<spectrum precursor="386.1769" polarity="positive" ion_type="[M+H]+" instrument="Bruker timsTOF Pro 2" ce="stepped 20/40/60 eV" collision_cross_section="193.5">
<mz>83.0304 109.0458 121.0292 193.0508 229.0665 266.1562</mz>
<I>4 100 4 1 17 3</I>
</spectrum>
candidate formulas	C22H24FNO4 (+1.8 ppm), C12H26Cl2FN9 (+6.2 ppm), C10H21F6N7O2 (+9.2 ppm); 78 CHNOPSFCl formulas within 10 ppm
formula	C22H24FNO4
name	1-(cyclopentylcarbamoyl)ethyl 2-[(4-fluorophenyl)methoxy]benzoate
smiles	CC(OC(=O)c1ccccc1OCc1ccc(F)cc1)C(=O)NC1CCCC1
